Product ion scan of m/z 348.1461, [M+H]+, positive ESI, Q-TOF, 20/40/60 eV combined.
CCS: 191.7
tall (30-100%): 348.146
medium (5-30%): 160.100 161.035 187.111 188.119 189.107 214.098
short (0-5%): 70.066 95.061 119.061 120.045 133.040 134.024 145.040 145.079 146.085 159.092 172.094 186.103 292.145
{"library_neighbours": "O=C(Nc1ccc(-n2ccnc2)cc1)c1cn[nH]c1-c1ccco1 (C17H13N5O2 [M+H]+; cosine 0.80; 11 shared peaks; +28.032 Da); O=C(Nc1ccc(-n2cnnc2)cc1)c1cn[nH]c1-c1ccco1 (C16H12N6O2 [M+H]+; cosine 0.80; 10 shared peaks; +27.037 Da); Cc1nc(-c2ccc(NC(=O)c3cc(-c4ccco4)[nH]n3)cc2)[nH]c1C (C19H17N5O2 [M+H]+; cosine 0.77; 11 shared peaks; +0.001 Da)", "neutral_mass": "347.1382", "candidate_formulas": "C16H26FNO2S2 (-0.2 ppm), C19H17N5O2 (+1.7 ppm), C10H24Cl2FN7O (-4.4 ppm), C12H22FN7S2 (+7.5 ppm), C17H27Cl2NO2 (-8.8 ppm); 63 CHNOPSFCl formulas within 10 ppm", "formula": "C19H17N5O2", "groups": "amide, benzene ring, furan, imidazole, pyrazole", "name": "N-[4-(4,5-dimethyl-1H-imidazol-1-yl)phenyl]-5-(furan-2-yl)-1H-pyrazole-4-carboxamide", "smiles": "Cc1ncn(-c2ccc(NC(=O)c3cn[nH]c3-c3ccco3)cc2)c1C"}
